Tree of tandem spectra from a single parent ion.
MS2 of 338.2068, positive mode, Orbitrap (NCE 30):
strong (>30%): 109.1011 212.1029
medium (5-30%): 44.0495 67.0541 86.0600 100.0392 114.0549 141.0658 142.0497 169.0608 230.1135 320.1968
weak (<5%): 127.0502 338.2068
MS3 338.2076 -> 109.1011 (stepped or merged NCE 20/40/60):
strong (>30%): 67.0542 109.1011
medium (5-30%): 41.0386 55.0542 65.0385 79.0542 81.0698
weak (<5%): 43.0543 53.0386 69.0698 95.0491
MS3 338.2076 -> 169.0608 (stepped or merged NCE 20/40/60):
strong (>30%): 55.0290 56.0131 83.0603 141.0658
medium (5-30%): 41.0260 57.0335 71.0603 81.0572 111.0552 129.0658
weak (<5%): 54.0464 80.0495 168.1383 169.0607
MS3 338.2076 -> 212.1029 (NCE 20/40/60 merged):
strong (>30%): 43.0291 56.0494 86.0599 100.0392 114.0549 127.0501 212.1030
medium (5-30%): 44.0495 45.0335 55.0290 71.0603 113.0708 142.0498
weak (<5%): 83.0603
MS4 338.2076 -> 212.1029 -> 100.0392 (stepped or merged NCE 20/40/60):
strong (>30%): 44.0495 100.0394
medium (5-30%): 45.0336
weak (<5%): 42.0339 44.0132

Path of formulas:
C17H28N3O4+ -(C9H15N3O4)-> C8H13+
C17H28N3O4+ -(C10H19NO)-> C7H9N2O3+
C17H28N3O4+ -(C8H14O)-> C9H14N3O3+ -(C5H8N2O)-> C4H6NO2+
How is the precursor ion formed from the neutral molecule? [M+H]+
Give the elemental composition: C17H27N3O4
Output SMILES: CCc1noc(COCC(=O)N2CCOC3(CCCCCC3)C2)n1
